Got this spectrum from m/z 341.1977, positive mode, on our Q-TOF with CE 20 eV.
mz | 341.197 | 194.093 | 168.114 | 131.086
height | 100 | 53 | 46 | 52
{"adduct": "[M+H]+", "candidate_formulas": "C19H24N4O2 (+1.5 ppm), C15H32O6S (-4.5 ppm), C16H28N4O2S (-8.4 ppm); 39 CHNOPSFCl formulas within 10 ppm", "formula": "C19H24N4O2", "rdbe": "10", "smiles": "O=C(NCc1ccc(C2CC2)cc1)Nc1ccnn1CC1CCOC1"}
